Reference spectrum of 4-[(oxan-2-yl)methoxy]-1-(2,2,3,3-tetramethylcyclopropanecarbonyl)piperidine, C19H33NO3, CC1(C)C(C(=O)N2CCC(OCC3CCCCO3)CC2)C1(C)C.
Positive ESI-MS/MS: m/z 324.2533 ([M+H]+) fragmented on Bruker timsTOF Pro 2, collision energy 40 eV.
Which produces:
dominant (> 30 %):
84.0815 [C5H10N+] 125.0969 [C8H13O+]
intermediate (5–30 %):
97.1019 [C7H13+] 200.1657 [C11H22NO2+]
minor (≤ 5 %):
83.0858 [C6H11+]
Ion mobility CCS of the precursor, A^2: 180.9
